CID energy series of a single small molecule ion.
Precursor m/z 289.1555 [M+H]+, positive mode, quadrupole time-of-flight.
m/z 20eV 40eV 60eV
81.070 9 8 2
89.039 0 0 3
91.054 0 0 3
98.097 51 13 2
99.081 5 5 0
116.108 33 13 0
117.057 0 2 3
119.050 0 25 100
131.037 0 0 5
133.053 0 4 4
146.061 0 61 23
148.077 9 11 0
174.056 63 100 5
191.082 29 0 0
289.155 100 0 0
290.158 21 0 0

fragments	191.082 C10H11N2O2+; 174.056 C10H8NO2+; 148.077 C9H10NO+; 146.061 C9H8NO+; 116.108 C6H14NO+; 98.097 C6H12N+
formula	C16H20N2O3
smiles	c1cc2[nH]c(C(=O)NC3CCOC3(C)C)cc2cc1OC
